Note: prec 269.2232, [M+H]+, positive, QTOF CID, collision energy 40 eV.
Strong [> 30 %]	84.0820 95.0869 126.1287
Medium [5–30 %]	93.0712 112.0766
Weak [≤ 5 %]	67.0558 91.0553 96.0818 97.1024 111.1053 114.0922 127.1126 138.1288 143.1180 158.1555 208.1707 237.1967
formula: C15H28N2O2
smiles: C1(C)(C)C(N(C)C(=O)C2CCCNC2)CC1(C)OC
